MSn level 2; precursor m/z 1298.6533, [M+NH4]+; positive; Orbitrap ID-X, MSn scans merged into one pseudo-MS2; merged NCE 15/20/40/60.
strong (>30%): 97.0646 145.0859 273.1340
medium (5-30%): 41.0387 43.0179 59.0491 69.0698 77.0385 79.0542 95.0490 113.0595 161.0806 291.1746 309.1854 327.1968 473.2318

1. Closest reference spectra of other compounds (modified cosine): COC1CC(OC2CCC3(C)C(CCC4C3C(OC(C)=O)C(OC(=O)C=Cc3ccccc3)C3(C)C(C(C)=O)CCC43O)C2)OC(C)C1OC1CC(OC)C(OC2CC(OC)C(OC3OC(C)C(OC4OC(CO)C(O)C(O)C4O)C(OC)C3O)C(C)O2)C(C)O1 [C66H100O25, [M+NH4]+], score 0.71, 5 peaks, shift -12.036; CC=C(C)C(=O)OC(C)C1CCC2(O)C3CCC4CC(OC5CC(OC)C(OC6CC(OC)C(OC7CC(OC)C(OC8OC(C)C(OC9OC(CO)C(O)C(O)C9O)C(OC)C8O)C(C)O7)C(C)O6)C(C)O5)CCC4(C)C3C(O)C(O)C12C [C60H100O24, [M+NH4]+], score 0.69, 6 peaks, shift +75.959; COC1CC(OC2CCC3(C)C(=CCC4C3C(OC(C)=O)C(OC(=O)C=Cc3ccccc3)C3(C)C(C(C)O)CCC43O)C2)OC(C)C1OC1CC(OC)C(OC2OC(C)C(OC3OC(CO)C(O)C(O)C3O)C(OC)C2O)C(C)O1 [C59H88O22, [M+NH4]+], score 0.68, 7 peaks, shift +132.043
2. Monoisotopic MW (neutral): 1280.6190
3. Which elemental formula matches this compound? C64H96O26
4. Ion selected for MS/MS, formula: C64H100NO26+
5. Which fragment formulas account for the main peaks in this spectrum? 473.2318 C30H33O5+; 95.0490 C6H7O+; 79.0542 C6H7+; 77.0385 C6H5+; 69.0698 C5H9+; 59.0491 C3H7O+; 43.0179 C2H3O+; 41.0387 C3H5+
6. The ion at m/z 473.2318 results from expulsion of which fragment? C34H67NO21
7. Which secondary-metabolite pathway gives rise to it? Terpenoids / Steroids / Pregnane steroids
8. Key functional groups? ester; ketone; alcohol; methoxy; glycoside; benzene ring; steroid-type tetracycle
9. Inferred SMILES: COC1CC(OC2CCC3(C)C(=CCC4(O)C3C(OC(C)=O)C(OC(=O)c3ccccc3)C3(C)C(C(C)=O)CCC43O)C2)OC(C)C1OC1CC(OC)C(OC2CC(OC)C(OC3OC(C)C(OC4OC(CO)C(O)C(O)C4O)C(OC)C3O)C(C)O2)C(C)O1
10. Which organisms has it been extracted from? Hoya carnosa
